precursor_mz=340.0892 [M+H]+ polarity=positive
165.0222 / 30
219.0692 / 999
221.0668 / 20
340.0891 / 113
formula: C15H18ClN3O2S
groups: aniline nitrogen; nitrile; sulfonamide; benzene ring; piperidine; aryl chloride
smiles: N#Cc1cccc(Cl)c1N1CCC(N2CCCS2(=O)=O)CC1
instrument: Bruker timsTOF Pro 2
collision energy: 20 eV
ccs: 168.9
